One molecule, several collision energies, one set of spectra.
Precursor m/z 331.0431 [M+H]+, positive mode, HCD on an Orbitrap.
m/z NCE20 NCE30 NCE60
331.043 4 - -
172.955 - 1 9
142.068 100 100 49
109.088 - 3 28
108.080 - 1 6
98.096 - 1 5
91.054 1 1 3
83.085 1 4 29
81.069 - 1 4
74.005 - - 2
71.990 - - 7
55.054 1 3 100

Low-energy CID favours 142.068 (C7H12NS+), whereas high-energy CID favours 55.054 (C4H7+).
Note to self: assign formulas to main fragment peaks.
142.068 C7H12NS+; 83.085 C6H11+; 55.054 C4H7+
Elemental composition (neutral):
C14H16Cl2N2OS
Please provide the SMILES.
O=C(NC(=S)N1CCCCCC1)c1ccc(Cl)cc1Cl
